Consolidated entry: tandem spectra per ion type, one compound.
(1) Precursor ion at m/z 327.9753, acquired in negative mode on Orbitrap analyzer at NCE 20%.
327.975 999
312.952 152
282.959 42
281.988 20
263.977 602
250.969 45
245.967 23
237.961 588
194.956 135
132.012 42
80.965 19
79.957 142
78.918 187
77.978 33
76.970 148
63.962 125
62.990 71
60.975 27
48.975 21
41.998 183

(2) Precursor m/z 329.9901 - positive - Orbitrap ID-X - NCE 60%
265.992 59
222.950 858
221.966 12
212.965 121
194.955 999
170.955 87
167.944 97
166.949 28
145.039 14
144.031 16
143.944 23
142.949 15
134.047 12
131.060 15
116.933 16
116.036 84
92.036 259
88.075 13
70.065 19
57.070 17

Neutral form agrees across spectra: 328.9826 from 327.9753 as [M-H]-; 328.9828 from 329.9901 as [M+H]+.
{"formula": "C11H12BrN3O2S", "fragments": "from the [M-H]- precursor, 312.952 C10H8BrN3O2S-, 263.977 C10H7BrN3O-, 237.961 C8H5BrN3O-, 78.918 Br-, 41.998 CNO-", "smiles": "C[S+]([O-])CCNC(=O)c1ccc2c(Br)cnn2c1"}
